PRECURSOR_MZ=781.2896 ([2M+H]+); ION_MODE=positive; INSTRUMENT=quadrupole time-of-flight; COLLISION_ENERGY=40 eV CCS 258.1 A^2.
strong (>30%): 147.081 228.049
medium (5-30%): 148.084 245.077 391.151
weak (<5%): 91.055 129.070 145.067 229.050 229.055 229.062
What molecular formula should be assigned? C20H23FN2O3S. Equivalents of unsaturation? 10. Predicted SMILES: O=S1(=O)CCCN1c1ccc(CNC2CCCOc3ccccc32)cc1F.
